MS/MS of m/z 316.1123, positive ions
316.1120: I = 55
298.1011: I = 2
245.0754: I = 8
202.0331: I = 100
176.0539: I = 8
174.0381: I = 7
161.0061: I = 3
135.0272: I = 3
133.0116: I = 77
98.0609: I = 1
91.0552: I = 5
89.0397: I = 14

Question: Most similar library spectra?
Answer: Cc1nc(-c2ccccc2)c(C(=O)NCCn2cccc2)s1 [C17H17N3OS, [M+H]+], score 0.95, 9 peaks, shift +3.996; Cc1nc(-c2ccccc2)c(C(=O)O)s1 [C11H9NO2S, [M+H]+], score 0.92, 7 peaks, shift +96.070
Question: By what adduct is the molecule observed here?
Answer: [M+H]+
Question: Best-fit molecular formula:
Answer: C16H17N3O2S
Question: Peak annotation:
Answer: 245.0754 C13H13N2OS+; 202.0331 C11H8NOS+; 176.0539 C10H10NS+; 174.0381 C10H8NS+
Question: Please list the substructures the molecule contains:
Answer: amide; lactam; benzene ring; thiazole
Question: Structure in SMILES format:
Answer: CN1CCC(NC(=O)c2sc(C)nc2-c2ccccc2)C1=O
Question: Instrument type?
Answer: Bruker timsTOF Pro 2
Question: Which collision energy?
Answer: stepped 20/40/60 eV
Question: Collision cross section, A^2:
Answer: 174.6
